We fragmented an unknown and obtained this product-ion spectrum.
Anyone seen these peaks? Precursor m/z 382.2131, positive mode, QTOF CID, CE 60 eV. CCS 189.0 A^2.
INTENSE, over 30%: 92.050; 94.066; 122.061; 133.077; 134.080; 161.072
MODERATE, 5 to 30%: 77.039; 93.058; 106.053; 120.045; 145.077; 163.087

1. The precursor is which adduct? [M+H]+
2. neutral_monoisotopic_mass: 381.2052
3. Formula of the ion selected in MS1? C22H28N3O3+
4. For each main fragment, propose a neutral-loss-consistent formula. 161.072 C9H9N2O+; 133.077 C8H9N2+; 92.050 C6H6N+
5. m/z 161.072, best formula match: C9H9N2O+
6. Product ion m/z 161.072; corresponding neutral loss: C13H19NO2
7. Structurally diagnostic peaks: 77.039 = phenyl
8. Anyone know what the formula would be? C22H27N3O3
9. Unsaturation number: 11
10. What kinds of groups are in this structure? amide, benzene ring, morpholine, pyrimidine
11. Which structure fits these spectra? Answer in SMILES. Cc1ncc(C(=O)N2CC(COc3ccccc3)OC(C)(C)C2)c(C2CC2)n1
